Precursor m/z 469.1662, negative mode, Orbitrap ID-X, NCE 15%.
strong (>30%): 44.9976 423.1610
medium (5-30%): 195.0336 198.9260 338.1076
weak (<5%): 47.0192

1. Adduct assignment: [M+HCOO]-
2. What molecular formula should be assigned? C21H24N6O2S
3. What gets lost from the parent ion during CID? CH2O2 (formic acid from the adduct) to 423.1610
4. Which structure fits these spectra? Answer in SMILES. O=C(NCCc1c[nH]c2ccccc12)C1CCCN1c1nnc(N2CCCC2=O)s1
